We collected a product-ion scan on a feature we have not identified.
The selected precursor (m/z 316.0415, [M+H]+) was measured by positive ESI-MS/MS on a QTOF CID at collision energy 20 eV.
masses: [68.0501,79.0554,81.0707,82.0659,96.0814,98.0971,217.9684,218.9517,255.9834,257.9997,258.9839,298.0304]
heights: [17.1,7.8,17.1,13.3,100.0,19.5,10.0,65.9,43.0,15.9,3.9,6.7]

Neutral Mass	315.0332
Precursor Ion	C13H15ClNO4S+
Fragments	255.9834 C10H7ClNO3S+, 218.9517 C7H4ClO4S+, 98.0971 C6H12N+, 96.0814 C6H10N+, 81.0707 C6H9+
Formula	C13H14ClNO4S
Rdbe	7
Groups	carboxylic acid; sulfonamide; benzene ring; aryl chloride
Name	4-chloro-2-[cyclopropyl(prop-2-en-1-yl)sulfamoyl]benzoic acid
Smiles	C=CCN(C1CC1)S(=O)(=O)c1cc(Cl)ccc1C(=O)O
